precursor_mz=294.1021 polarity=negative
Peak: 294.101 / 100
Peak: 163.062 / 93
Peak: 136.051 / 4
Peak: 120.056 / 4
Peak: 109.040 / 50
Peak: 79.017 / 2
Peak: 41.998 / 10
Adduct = [M-H]-
Candidate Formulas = C10H19FN3O4P (-1.2 ppm), C14H18ClN3O2 (+2.1 ppm), C12H17N5O2S (-3.1 ppm), C12H23ClNO3P (-3.5 ppm), C10H11F2N9 (-4.0 ppm); 14 CHNOPSFCl formulas within 5 ppm
Formula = C12H17N5O2S
Precursor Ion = C12H16N5O2S-
Fragments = 136.051 C6H6N3O-, 120.056 C6H6N3-, 109.040 C5H5N2O-, 41.998 CNO-
Smiles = COC(C)(C)c1nsc(NCc2nc(C)cc(=O)[nH]2)n1
Instrument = Orbitrap ID-X
Collision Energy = stepped or merged NCE 20/45/60
